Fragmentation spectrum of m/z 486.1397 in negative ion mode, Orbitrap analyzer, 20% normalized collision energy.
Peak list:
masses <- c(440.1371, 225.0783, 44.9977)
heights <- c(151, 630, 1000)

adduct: [M+HCOO]-
neutral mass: 441.1413
formula: C22H18F3N5O2
rdbe: 15
smiles: O=C(NCCn1ncc2c(=O)n(Cc3ccccc3)cnc21)c1ccccc1C(F)(F)F
